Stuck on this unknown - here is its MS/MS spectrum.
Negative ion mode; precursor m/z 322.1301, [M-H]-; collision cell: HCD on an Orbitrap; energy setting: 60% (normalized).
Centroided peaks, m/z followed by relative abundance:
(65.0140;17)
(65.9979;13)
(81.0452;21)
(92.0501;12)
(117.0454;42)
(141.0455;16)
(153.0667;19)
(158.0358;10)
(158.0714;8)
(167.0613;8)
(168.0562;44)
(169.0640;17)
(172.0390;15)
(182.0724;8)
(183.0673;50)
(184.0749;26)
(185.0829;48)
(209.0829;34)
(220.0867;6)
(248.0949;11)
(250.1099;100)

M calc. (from [M-H]-): 322.1301 + 1.0073 = 323.1374 Da
Accurate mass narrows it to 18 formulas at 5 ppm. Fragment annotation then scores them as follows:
C12H18ClN9 0.0 ppm, 62%
C9H21N7O4S -0.6 ppm, 57%
C9H18F5N5O2 -2.1 ppm, 67%
C17H17N5O2 -2.6 ppm, 90%
C15H16F3N5 +4.9 ppm, 64%
Preferred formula C17H17N5O2 -- -2.6 ppm, RDBE 12, strongest fragment support.
Annotated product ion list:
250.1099 C14H12N5-, loss of C3H4O2
185.0829 C10H9N4-, loss of C7H7NO2
184.0749 C10H8N4-, loss of C7H8NO2
183.0673 C10H7N4-, loss of C7H9NO2
169.0640 C10H7N3-, loss of C7H9N2O2
168.0562 C10H6N3-, loss of C7H10N2O2
153.0667 C7H9N2O2-, loss of C10H7N3
117.0454 C7H5N2-, loss of C10H11N3O2
81.0452 C4H5N2-, loss of C13H11N3O2
Proposed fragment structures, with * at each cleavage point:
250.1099 *c1cnn(-c2cc(Nc3ccccc3)ncn2)c1C
169.0640 *c1cc(Nc2ccccc2)ncn1
168.0562 *c1cc(Nc2ccccc2)ncn1
153.0667 *n1ncc(C(=O)OCC)c1C
Compound: CCOC(=O)c1cnn(-c2cc(Nc3ccccc3)ncn2)c1C; Formula: C17H17N5O2
